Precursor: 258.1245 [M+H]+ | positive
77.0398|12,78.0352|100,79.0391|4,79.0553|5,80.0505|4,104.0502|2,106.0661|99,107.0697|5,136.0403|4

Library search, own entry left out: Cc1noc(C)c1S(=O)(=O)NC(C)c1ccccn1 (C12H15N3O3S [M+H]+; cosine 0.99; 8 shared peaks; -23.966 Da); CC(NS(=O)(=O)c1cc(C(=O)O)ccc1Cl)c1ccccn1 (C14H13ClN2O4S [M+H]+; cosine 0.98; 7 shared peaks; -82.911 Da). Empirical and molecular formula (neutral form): C14H15N3O2. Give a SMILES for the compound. CC(NC(=O)c1cc(C2CC2)on1)c1ccccn1. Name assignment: 5-cyclopropyl-N-[1-(pyridin-2-yl)ethyl]-1,2-oxazole-3-carboxamide. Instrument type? Bruker timsTOF Pro 2. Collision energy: 60 eV. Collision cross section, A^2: 161.5.
